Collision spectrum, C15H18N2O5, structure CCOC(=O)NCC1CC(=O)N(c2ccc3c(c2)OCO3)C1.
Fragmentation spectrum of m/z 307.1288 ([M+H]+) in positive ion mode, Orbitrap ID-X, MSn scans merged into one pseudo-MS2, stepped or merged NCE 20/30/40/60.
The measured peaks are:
55.0178 32 "C3H3O+" / 96.0443 8 "C5H6NO+" / 118.0650 13 "C8H8N+" / 124.0392 11 "C6H6NO2+" / 132.0807 9 "C9H10N+" / 137.0470 17 "C7H7NO2+" / 203.0814 17 "C11H11N2O2+" / 218.0811 10 "C12H12NO3+" / 231.0765 32 "C12H11N2O3+" / 235.1076 9 "C12H15N2O3+" / 261.0869 100 "C13H13N2O4+" / 307.1290 47 "C15H19N2O5+"
